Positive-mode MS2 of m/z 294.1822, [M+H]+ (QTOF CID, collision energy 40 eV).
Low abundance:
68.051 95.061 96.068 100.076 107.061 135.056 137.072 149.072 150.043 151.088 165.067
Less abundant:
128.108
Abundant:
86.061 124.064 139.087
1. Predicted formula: C15H23N3O3
2. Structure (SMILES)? COc1ncc(C)cc1NC(=O)C1CN(C(C)C)CCO1
